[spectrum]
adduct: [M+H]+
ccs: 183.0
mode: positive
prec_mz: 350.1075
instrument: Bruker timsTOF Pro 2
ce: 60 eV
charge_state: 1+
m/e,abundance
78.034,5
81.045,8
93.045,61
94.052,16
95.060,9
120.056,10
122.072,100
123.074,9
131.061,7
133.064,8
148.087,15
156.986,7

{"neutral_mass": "349.0993", "fragments": "148.087 C8H10N3+, 122.072 C6H8N3+, 120.056 C6H6N3+, 95.060 C5H7N2+, 93.045 C5H5N2+", "formula": "C17H17ClFN3O2", "rdbe": "10", "groups": "amide; alcohol; aniline nitrogen; benzene ring; pyridine; piperidine; aryl fluoride", "smiles": "O=C(Nc1cccnc1N1CCC(O)CC1)c1ccc(Cl)cc1F"}
